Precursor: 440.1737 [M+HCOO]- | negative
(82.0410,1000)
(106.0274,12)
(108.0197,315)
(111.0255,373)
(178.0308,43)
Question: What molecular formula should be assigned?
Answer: C21H22FN5O2
Question: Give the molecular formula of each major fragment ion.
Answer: 178.0308 C9H5FNO2-; 111.0255 C6H4FO-; 108.0197 C4H2N3O-; 82.0410 C3H4N3-
Question: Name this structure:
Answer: 1-(8-fluoro-2,3,4,5-tetrahydro-1-benzoxepin-5-yl)-3-{1-[2-(pyridin-4-yl)ethyl]-1H-pyrazol-3-yl}urea
Question: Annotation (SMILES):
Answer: O=C(Nc1ccn(CCc2ccncc2)n1)NC1CCCOc2cc(F)ccc21
Question: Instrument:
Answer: Bruker timsTOF Pro 2
Question: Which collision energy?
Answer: 60 eV
Question: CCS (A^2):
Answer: 213.0
